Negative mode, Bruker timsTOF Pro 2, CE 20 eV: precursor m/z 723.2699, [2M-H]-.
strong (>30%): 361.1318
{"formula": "C17H19FN4O4", "precursor_ion": "C34H37F2N8O8-", "fragments": "361.1318 C17H18FN4O4-"}
